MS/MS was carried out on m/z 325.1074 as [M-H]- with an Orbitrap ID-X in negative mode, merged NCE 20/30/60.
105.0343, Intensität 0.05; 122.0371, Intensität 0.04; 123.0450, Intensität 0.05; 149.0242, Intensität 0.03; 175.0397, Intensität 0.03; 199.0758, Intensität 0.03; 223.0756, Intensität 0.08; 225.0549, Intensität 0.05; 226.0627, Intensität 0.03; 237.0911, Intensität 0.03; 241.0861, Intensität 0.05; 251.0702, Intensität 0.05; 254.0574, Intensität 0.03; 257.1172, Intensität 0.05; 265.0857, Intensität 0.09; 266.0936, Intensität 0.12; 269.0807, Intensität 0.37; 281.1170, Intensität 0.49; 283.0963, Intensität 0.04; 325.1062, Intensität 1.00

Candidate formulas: C14H18F4O4 (+1.7 ppm), C19H18O5 (-2.3 ppm), C12H20F6OS (+2.4 ppm), C12H18N6O3S (-4.4 ppm); 31 CHNOPSFCl formulas within 5 ppm
What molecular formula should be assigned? C19H18O5
Molecular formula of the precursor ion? C19H17O5-
Which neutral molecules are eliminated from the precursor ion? CO2 (carbon dioxide) to 281.1170
Tentative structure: CC=C(C)c1cc(O)c(C)c2c1Oc1cc(O)cc(C)c1C(=O)O2
Can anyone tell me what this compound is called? Unguinol
Most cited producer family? Trichocomaceae
